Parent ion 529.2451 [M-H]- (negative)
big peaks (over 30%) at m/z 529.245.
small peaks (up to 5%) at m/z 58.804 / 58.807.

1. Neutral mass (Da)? 530.2543
2. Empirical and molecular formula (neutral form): C31H30N8O
3. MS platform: Orbitrap ID-X
4. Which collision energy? NCE 20%
